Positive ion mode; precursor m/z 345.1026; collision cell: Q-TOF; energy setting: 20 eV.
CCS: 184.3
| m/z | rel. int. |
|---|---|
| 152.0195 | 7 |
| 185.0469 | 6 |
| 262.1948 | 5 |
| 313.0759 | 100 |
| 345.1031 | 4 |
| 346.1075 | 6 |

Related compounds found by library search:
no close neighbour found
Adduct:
[M+H]+
From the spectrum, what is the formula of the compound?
C16H16N4O3S
Major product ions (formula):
313.0759 C15H13N4O2S+
Substructures:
amide; methoxy; benzene ring; thiazole
Candidate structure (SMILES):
COC(C)c1nc(C)c(-c2nc(-c3ccc(C(N)=O)cc3)no2)s1
